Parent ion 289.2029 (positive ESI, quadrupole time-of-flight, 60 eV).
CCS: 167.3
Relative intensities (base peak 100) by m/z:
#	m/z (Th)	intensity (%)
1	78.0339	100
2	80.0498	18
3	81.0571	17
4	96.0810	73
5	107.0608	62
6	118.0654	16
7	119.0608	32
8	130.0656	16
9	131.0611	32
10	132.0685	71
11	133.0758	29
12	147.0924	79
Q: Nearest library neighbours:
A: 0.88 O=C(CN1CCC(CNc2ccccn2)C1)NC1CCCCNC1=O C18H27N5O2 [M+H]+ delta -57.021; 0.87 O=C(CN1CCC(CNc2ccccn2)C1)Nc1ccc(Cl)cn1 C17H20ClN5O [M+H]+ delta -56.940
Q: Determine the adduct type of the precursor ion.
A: [M+H]+
Q: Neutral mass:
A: 288.1950
Q: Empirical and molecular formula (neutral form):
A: C16H24N4O
Q: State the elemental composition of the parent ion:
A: C16H25N4O+
Q: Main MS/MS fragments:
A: 147.0924 C9H11N2+, 96.0810 C6H10N+, 78.0339 C5H4N+
Q: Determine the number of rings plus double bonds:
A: 7
Q: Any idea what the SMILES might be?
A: C1CN(CC(=O)N(C)C2CC2)CC1CNc1ccccn1
